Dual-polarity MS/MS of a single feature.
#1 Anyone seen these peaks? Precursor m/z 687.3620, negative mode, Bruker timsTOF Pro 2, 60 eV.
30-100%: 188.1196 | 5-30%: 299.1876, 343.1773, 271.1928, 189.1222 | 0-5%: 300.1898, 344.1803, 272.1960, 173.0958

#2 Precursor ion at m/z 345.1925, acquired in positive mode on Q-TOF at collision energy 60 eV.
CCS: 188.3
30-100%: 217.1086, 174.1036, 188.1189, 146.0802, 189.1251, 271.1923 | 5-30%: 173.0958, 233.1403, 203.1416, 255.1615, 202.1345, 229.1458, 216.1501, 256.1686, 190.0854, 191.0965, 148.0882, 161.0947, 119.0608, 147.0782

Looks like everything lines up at 344.1846 from 687.3620 as [2M-H]-; 344.1852 from 345.1925 as [M+H]+ neutral.
Q: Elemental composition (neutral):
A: C18H24N4O3
Q: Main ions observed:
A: from the [2M-H]- precursor, 343.1773 C18H23N4O3-, 299.1876 C17H23N4O-, 271.1928 C16H23N4-, 188.1196 C11H14N3-
Q: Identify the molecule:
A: 1-[1,3-dimethyl-6-(propan-2-yl)-1H-pyrazolo[3,4-b]pyridine-4-amido]cyclopentane-1-carboxylic acid
Q: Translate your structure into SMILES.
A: Cc1nn(C)c2nc(C(C)C)cc(C(=O)NC3(C(=O)O)CCCC3)c12
